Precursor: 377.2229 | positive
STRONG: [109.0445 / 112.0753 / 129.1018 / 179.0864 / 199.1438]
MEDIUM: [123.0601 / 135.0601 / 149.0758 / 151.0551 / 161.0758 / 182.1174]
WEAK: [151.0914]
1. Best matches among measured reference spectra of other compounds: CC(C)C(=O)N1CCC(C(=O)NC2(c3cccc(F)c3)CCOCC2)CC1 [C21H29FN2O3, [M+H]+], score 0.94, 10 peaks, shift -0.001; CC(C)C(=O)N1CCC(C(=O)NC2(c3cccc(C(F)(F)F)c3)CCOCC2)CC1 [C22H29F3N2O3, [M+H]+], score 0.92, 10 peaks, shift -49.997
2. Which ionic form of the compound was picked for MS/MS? [M+H]+
3. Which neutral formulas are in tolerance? C21H29FN2O3 (-1.6 ppm), C12H31F2N6O3P (-1.9 ppm), C13H31ClF2N6O2 (-2.4 ppm), C14H29FN8OS (-3.4 ppm), C16H32F4N2OS (-4.1 ppm); 23 CHNOPSFCl formulas within 5 ppm
4. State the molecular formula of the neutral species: C21H29FN2O3
5. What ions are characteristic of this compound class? 109.0445 = fluorobenzyl
6. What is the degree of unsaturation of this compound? 8
7. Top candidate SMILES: O=C(C(C)C)N1CCC(C(=O)NC2(c3ccc(F)cc3)CCOCC2)CC1
8. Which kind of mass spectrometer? Orbitrap ID-X
9. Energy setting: 30% (normalized)
